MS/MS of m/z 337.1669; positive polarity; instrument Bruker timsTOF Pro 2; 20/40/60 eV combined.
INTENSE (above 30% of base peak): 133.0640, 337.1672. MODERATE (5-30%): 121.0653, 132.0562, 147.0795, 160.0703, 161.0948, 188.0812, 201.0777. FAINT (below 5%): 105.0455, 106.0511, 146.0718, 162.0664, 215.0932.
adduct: [M+H]+
formula: C19H20N4O2
smiles: COc1ccc(CN(C(=O)c2cnc3c(c2)ncn3C)C2CC2)cc1
